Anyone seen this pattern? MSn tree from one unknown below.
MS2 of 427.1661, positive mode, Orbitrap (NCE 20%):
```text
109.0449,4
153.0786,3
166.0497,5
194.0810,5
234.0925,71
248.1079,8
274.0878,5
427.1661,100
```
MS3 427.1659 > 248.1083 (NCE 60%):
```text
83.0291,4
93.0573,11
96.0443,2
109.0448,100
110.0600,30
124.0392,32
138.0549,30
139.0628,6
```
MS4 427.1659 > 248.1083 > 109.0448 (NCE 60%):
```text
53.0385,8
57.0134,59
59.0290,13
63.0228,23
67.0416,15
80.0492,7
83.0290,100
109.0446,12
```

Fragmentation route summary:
C23H24FN2O5+ -(C9H9NO3)-> C14H15FNO2+ -(C7H9NO2)-> C7H6F+
{"adduct": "[M+H]+", "formula": "C23H23FN2O5", "smiles": "COc1ccc(NC(=O)Cn2cc(OCc3ccccc3F)c(=O)cc2C)c(OC)c1"}
